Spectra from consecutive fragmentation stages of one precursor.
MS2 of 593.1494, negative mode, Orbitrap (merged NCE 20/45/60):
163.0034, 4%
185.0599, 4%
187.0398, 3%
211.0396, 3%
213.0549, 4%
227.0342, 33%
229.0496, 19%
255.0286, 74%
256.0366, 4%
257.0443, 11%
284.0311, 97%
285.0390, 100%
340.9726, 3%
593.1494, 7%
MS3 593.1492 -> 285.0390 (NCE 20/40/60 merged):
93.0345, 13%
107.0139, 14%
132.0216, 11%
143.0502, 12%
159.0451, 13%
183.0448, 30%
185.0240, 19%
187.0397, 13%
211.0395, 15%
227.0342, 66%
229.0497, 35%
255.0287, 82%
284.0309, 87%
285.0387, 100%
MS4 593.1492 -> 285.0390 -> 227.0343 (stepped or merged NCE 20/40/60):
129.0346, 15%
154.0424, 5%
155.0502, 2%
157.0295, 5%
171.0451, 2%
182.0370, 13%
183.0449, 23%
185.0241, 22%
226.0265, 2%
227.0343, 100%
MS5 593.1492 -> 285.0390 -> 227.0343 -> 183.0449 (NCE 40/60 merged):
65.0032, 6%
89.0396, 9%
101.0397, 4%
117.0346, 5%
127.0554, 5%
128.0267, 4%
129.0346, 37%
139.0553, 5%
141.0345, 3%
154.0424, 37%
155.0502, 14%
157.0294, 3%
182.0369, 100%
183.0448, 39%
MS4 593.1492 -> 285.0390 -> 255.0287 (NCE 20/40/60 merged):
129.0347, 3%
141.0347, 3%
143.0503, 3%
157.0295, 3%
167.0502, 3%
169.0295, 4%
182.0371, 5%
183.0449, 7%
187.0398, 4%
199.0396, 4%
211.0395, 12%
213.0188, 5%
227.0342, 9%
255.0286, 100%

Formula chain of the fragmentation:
C27H29O15- -(C12H20O9)-> C15H9O6- -(C2H2O2)-> C13H7O4- -(CO2)-> C12H7O2-
C27H29O15- -(C12H20O9)-> C15H9O6- -(CH2O)-> C14H7O5-
Ion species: [M-H]-
Provide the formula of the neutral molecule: C27H30O15
Compound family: Phenylpropanoids and polyketides > Flavonoids > Flavonoid glycosides
Identify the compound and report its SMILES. c1cc(O)ccc1-c1oc2cc(O)cc(O)c2c(=O)c1OC1OC(COC2OC(C)C(O)C(O)C2O)C(O)C(O)C1O
